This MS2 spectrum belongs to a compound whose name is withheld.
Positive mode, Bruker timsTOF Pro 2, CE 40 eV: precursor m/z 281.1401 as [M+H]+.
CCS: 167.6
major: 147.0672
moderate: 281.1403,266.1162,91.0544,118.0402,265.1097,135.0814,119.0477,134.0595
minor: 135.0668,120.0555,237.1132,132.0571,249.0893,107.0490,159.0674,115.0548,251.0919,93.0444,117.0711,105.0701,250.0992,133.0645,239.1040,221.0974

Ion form [M+H]+; neutral M computed as 281.1401 - 1.0073 = 280.1328.
Formula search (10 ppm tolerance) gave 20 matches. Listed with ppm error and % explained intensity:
C16H16N4O +1.5 ppm, 100%
C13H17FN4O2 -2.6 ppm, 99%
C9H13FN10 +7.0 ppm, 97%
The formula C16H16N4O best accounts for the observed fragments, at +1.5 ppm and RDBE 11.
Key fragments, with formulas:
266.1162 C15H14N4O+, loss of a methyl radical (CH3)
265.1097 C15H13N4O+, loss of CH4
147.0672 C7H7N4+, loss of C9H10O
135.0814 C9H11O+, loss of C7H6N4
119.0477 C8H7O+, loss of C8H10N4
118.0402 C6H4N3+, loss of C10H13NO
91.0544 C7H7+, loss of C9H10N4O; benzyl/tropylium
The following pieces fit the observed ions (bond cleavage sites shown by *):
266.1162 *Oc1ccc2c(c1)CN(c1ncnc3[nH]ccc13)CC2
265.1097 *Oc1ccc2c(c1)CN(c1ncnc3[nH]ccc13)CC2
118.0402 *c1ncnc2[nH]ccc12
The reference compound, COc1ccc2c(c1)CN(c1ncnc3[nH]ccc13)CC2, has the formula C16H16N4O.
